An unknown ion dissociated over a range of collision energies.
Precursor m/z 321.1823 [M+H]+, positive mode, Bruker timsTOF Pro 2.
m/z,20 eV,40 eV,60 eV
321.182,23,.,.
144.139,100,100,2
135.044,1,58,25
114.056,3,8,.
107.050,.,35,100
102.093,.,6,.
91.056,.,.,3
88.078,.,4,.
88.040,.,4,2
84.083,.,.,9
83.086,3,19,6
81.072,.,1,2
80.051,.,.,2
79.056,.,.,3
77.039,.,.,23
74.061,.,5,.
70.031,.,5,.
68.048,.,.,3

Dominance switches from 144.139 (C8H18NO+) to 107.050 (C7H7O+) across the collision energy range.
Q: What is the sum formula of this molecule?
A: C17H24N2O4
Q: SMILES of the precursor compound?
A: CC(C)CC1COCCN1C(=O)NCc1ccc(C(=O)O)cc1
